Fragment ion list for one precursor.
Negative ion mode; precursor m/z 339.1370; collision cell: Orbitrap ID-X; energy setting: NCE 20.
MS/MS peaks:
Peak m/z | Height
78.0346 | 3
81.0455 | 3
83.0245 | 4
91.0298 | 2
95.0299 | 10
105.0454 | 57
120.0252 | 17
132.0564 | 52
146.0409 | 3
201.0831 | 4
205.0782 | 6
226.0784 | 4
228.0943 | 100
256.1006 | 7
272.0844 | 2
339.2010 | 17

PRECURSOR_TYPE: [M-H]-
Candidate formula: C17H17FN6O
Report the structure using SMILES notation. Cn1cc(-c2cn(C(C(=O)NC3CC3)c3ccc(F)cc3)nn2)cn1
